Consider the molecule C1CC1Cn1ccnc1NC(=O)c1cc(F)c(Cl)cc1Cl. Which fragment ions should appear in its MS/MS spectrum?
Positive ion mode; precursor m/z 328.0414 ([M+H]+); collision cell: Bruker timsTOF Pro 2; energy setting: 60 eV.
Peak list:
84.056:3 107.061:7 107.977:3 126.975:4 127.983:13 142.946:11 162.952:99 189.962:3 190.949:100 201.963:3 221.015:3 222.023:3 255.985:13
